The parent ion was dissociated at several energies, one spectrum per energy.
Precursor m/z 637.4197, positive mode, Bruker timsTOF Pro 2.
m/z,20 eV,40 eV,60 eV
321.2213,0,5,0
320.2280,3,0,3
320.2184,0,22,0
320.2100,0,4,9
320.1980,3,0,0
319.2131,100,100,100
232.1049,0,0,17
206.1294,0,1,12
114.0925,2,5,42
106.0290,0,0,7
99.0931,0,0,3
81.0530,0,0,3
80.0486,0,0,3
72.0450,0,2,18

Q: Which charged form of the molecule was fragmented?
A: [2M+H]+
Q: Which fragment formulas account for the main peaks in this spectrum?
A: 319.2131 C17H27N4O2+, 206.1294 C11H16N3O+, 114.0925 C6H12NO+, 72.0450 C3H6NO+
Q: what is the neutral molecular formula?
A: C17H26N4O2
Q: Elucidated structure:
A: CCN(C(=O)N1CCCN(C(=O)c2ccncc2)CC1)C(C)C
Q: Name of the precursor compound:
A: N-ethyl-N-(propan-2-yl)-4-(pyridine-4-carbonyl)-1,4-diazepane-1-carboxamide
